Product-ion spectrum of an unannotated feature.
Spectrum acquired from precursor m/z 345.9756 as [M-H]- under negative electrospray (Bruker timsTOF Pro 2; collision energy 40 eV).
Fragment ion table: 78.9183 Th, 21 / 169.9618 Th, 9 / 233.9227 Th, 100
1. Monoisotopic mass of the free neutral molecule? 346.9827
2. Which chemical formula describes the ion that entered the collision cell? C12H13BrNO4S-
3. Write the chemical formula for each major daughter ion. 233.9227 C6H5BrNO2S-, 78.9183 Br-
4. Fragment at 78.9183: Br-
5. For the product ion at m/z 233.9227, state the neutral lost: C6H8O2
6. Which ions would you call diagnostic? 78.9183 = bromide
7. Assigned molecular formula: C12H14BrNO4S
8. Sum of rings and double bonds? 6
9. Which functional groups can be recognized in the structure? carboxylic acid; sulfonamide; benzene ring; aryl bromide
10. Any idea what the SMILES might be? O=C(O)C1(CNS(=O)(=O)c2ccc(Br)cc2)CCC1
